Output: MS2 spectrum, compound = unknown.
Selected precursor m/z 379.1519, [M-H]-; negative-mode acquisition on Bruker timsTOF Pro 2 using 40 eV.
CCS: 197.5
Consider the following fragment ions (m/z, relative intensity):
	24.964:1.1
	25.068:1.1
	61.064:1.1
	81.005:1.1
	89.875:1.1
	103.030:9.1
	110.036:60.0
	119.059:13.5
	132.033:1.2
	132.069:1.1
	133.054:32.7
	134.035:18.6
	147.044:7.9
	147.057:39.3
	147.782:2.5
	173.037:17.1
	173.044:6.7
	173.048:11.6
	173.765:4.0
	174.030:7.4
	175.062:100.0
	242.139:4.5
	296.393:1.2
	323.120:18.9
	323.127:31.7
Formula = C19H20N6O3
Smiles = CCC(=O)Nc1ccc(NC(=O)c2cnn(-c3ccc(=O)[nH]n3)c2C)cc1C
Name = 5-methyl-N-(3-methyl-4-propanamidophenyl)-1-(6-oxo-1,6-dihydropyridazin-3-yl)-1H-pyrazole-4-carboxamide
